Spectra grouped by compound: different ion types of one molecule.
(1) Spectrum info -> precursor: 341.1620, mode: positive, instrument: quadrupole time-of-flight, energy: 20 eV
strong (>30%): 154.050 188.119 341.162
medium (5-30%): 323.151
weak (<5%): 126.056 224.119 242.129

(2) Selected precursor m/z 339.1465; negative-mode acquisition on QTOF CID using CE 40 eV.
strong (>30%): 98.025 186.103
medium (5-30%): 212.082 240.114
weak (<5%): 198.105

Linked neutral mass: 340.1547 from 341.1620 as [M+H]+; 340.1538 from 339.1465 as [M-H]-
1. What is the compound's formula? C18H20N4O3
2. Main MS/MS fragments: from the [M+H]+ precursor, 323.151 C18H19N4O2+; 242.129 C14H16N3O+; 224.119 C14H14N3+; 188.119 C11H14N3+; 154.050 C7H8NO3+
3. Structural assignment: Cc1cc(C)cc(-c2cc(NC(=O)CCN3C(=O)CCC3=O)[nH]n2)c1
